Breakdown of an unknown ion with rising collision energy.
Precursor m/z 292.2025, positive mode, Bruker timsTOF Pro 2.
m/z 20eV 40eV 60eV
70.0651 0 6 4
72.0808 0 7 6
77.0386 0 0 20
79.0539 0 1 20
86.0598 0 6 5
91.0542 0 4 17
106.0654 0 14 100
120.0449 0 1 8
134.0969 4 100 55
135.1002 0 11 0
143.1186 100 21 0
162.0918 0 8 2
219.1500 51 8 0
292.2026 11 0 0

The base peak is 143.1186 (C7H15N2O+) when the collision energy is low and 106.0654 (C7H8N+) when it is high.
Q: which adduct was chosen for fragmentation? [M+H]+. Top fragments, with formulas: 219.1500 C13H19N2O+, 143.1186 C7H15N2O+, 134.0969 C9H12N+, 106.0654 C7H8N+, 91.0542 C7H7+, 79.0539 C6H7+, 77.0386 C6H5+. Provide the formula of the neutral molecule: C16H25N3O2. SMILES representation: N(CC)(C(=O)CN(CC)CC(=O)N(C)C)c1ccccc1.
